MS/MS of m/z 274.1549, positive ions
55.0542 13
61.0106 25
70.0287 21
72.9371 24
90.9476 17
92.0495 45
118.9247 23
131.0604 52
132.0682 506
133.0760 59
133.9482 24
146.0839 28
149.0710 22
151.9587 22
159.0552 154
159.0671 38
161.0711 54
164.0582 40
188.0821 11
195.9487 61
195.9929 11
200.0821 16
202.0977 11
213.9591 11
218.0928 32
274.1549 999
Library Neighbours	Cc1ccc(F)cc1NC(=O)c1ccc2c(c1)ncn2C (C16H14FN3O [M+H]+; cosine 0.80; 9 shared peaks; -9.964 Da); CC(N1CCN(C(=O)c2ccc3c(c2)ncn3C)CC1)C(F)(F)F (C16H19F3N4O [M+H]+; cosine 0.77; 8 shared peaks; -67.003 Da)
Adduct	[M+H]+
Neutral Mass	273.1477
Candidate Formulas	C15H19N3O2 (-0.4 ppm), C7H21ClFN7O (-1.4 ppm), C12H23ClF3N (+1.9 ppm), C10H22F3N3S (-3.8 ppm), C10H19F4N3O (+4.4 ppm); 8 CHNOPSFCl formulas within 5 ppm
Formula	C15H19N3O2
Fragments	159.0552 C9H7N2O+, 133.0760 C8H9N2+, 132.0682 C8H8N2+
Smiles	CCC1COCCN1C(=O)c1ccc2c(c1)ncn2C
Instrument	Orbitrap ID-X
Collision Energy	stepped or merged NCE 15/20/45/60
